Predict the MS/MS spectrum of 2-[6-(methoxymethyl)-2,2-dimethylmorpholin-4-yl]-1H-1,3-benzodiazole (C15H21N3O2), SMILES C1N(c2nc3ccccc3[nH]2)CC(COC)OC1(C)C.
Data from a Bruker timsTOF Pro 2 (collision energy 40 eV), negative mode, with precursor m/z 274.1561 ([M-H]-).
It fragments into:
STRONG (>30%) at m/z 117.0458 [C7H5N2-] 131.0486 132.0570 [C7H6N3-] 142.0414 [C8H4N3-] 144.0571 [C8H6N3-] 145.0643 168.0565 [C10H6N3-] 170.0723 [C10H8N3-] 182.0726 [C11H8N3-] 184.0885 [C11H10N3-] 186.1035 [C11H12N3-].
MEDIUM (5-30%) at m/z 158.0726 [C9H8N3-].
Collision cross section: 171.1
